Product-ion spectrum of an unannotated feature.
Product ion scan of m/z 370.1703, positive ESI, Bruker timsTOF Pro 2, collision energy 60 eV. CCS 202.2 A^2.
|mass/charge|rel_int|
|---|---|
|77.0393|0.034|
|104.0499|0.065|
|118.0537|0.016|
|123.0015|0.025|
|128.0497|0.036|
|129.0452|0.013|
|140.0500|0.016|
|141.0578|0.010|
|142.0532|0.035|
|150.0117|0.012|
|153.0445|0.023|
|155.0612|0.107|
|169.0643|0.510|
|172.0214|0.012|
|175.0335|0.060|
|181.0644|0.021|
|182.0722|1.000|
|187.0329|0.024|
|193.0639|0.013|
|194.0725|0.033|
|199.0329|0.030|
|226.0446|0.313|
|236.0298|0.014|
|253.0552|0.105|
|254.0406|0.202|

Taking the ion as [M+H]+, the neutral mass is 370.1703 - 1.0073 = 369.1630 Da.
Entry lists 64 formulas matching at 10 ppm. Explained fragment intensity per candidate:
C19H23N5OS +1.9 ppm, 100%
C21H24ClN3O +6.1 ppm, 91%
C21H21F2N3O -6.1 ppm, 89%
C20H24N3O2P +6.5 ppm, 89%
The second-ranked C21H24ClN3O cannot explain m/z 254.0406, whereas C19H23N5OS assigns it as C13H8N3OS+.
Preferred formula C19H23N5OS -- +1.9 ppm, RDBE 11, strongest fragment support.
Explaining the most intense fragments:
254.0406 C13H8N3OS+, loss of C6H16N2
253.0552 C13H9N4S+, loss of C6H15NO
226.0446 C12H8N3S+, loss of C7H16N2O
175.0335 C9H7N2S+, loss of C10H17N3O
142.0532 C9H6N2+, loss of C10H18N3OS
128.0497 C9H6N+, loss of C10H18N4OS
77.0393 C6H5+, loss of C13H19N5OS; phenyl
Bond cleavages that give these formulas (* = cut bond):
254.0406 *C(=O)c1csc(-c2cnn(-c3ccccc3)c2)n1
226.0446 *c1csc(-c2cnn(-c3ccccc3)c2)n1
142.0532 *c1cnn(-c2ccccc2)c1
77.0393 *c1ccccc1
The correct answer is N-(1-amino-4-methylpentan-2-yl)-2-(1-phenyl-1H-pyrazol-4-yl)-1,3-thiazole-4-carboxamide, C19H23N5OS, SMILES CC(C)CC(CN)NC(=O)c1csc(-c2cnn(-c3ccccc3)c2)n1.
